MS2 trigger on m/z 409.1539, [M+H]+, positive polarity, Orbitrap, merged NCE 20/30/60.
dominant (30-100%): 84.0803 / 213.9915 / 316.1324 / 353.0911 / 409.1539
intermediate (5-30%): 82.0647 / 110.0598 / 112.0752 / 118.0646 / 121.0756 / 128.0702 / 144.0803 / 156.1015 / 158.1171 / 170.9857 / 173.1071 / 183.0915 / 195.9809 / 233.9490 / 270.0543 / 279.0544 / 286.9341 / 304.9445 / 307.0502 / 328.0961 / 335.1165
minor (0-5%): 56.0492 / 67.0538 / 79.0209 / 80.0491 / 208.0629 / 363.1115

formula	C18H24N4O5S
smiles	CCCCn1c(=O)[nH]c2c(C(=O)N3CCC(C(=O)OCC)CC3)snc2c1=O
